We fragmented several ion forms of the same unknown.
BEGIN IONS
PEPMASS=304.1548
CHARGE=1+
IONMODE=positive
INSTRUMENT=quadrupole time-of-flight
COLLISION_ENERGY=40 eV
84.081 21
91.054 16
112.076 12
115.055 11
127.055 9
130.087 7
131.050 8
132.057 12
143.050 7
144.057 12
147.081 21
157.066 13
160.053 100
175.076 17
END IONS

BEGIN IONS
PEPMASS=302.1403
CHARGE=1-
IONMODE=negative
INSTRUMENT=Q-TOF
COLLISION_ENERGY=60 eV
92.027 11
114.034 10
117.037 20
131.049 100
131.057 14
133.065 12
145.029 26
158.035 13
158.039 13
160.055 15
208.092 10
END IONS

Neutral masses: 303.1475 from 304.1548 as [M+H]+; 303.1476 from 302.1403 as [M-H]-.
1. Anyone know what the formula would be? C17H21NO4
2. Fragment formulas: from the [M-H]- precursor, 158.039 C10H6O2-, 158.035 C10H6O2-, 133.065 C9H9O-, 131.057 C5H9NO3-, 131.049 C9H7O-
3. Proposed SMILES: COc1cccc(C2CC2C(=O)N2CCC(C)(C(=O)O)C2)c1
